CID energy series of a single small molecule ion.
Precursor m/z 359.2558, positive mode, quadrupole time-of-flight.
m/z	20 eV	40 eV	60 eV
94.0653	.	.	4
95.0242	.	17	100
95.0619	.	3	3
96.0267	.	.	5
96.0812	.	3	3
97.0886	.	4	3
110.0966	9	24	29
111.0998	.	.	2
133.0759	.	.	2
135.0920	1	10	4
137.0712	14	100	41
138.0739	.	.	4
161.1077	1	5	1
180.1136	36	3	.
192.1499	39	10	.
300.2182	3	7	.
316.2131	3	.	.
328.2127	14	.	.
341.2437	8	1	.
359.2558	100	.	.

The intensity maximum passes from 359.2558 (C19H31N6O+) at low energy to 95.0242 (C4H3N2O+) at high energy.
Adduct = [M+H]+
Fragments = 328.2127 C18H26N5O+, 192.1499 C11H18N3+, 180.1136 C9H14N3O+, 137.0712 C7H9N2O+, 110.0966 C7H12N+, 95.0242 C4H3N2O+
Formula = C19H30N6O
Smiles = CC(C)n1ccc(C(=O)N(C)CC2CCCN(C)C2c2ccnn2C)n1
